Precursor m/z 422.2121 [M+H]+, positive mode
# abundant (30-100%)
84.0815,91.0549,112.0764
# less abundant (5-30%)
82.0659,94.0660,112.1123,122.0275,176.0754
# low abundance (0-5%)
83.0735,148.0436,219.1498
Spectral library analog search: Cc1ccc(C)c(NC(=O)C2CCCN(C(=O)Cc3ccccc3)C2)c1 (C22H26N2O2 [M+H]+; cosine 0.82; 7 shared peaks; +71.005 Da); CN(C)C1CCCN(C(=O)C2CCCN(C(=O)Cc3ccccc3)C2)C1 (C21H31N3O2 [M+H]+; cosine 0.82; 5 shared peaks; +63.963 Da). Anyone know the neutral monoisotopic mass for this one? 421.2035. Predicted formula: C21H31N3O4S. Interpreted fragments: 122.0275 C3H8NO2S+, 112.0764 C6H10NO+, 91.0549 C7H7+, 84.0815 C5H10N+, 82.0659 C5H8N+. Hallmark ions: 91.0549 = benzyl/tropylium; 84.0815 = tetrahydropyridinium (piperidine type). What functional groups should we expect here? amide, sulfonamide, benzene ring, piperidine. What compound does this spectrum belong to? N-benzyl-1-[1-(ethanesulfonyl)piperidine-4-carbonyl]piperidine-4-carboxamide. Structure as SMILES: CCS(=O)(=O)N1CCC(C(=O)N2CCC(C(=O)NCc3ccccc3)CC2)CC1. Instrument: Bruker timsTOF Pro 2. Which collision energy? 60 eV. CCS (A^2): 197.6.
